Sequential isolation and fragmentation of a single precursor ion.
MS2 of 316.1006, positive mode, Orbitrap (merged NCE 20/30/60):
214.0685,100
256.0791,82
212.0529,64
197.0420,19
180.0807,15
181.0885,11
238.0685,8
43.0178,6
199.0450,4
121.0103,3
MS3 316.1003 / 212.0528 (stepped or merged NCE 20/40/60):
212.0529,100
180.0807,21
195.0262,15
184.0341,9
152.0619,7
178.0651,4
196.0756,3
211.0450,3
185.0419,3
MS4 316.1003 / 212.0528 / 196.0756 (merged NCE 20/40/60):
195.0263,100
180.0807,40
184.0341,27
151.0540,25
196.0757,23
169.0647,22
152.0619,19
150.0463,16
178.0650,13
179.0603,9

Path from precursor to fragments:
C17H18NO3S+, minus C4H8O3 gives C13H10NS+
The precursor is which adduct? [M+H]+
Which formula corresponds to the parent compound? C17H17NO3S
Suggested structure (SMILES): CC(=O)Nc1ccc(Sc2ccccc2COC(C)=O)cc1
Annotated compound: 2-{[4-(acetylamino)phenyl]sulfanyl}benzyl acetate
